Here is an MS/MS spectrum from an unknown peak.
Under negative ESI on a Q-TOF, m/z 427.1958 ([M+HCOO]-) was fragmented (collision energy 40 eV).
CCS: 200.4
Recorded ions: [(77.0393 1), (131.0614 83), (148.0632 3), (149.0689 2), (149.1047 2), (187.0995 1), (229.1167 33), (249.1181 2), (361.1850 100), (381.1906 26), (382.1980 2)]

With [M+HCOO]- as the ion type, we get M = 427.1958 - 44.9982 = 382.1976.
66 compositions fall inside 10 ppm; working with C19H25F3N4O (-1.2 ppm; RDBE 8).
Annotated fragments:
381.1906 C19H24F3N4O-, loss of formic acid from the adduct (CH2O2)
361.1850 C19H23F2N4O-, loss of CH3FO2
131.0614 C8H7N2-, loss of C12H19F3N2O3
Bond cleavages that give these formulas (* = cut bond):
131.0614 *c1nc2ccccc2n1C
Answer: C19H25F3N4O, Cn1c(C(C)(C)NC(=O)C2CCCN(CC(F)(F)F)C2)nc2ccccc21
